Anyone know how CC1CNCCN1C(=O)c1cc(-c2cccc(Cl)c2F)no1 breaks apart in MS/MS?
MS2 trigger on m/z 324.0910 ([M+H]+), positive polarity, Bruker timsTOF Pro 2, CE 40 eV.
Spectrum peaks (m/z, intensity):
strong [30-100%]	168.0024 [C8H4ClFN+], 195.9970 [C9H4ClFNO+]
medium [5-30%]	112.0767 [C6H10NO+]
weak [0-5%]	72.0458 [C3H6NO+], 84.0820 [C5H10N+], 223.0074 [C10H5ClFN2O+], 223.9914 [C10H4ClFNO2+], 267.0335 [C12H9ClFN2O2+]
